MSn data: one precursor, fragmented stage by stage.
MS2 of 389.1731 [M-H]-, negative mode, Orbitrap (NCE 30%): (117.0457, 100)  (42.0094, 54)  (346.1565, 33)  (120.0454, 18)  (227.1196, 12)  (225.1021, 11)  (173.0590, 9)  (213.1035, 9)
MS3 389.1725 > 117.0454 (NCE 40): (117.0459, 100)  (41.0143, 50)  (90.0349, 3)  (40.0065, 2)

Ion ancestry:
C21H21N6O2- -(C14H16N4O2)-> C7H5N2-
From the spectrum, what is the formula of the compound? C21H22N6O2
Best-matching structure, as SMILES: O=C(NCc1nnnn1-c1ccccc1)C1CCCCN1C(=O)c1ccccc1
